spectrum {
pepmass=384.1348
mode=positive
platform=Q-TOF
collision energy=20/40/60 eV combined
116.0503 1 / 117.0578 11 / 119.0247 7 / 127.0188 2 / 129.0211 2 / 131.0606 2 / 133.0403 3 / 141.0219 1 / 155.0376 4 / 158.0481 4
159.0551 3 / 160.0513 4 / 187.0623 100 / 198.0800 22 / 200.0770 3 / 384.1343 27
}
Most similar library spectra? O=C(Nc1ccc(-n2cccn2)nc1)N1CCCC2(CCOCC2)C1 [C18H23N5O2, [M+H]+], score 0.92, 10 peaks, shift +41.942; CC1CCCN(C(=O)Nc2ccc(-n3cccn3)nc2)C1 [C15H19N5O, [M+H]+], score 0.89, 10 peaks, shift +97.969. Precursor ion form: [M+H]+. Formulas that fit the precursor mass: C16H17N9OS (-0.4 ppm), C18H18ClN7O (+3.6 ppm), C9H24Cl2FN7O4 (+6.4 ppm), C13H18ClF4N7 (+7.0 ppm); 122 CHNOPSFCl formulas within 10 ppm. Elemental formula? C18H18ClN7O. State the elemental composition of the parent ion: C18H19ClN7O+. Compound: 4-(3-chloropyridin-4-yl)-N-[6-(1H-pyrazol-1-yl)pyridin-3-yl]piperazine-1-carboxamide. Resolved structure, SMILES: O=C(Nc1ccc(-n2cccn2)nc1)N1CCN(c2ccncc2Cl)CC1.
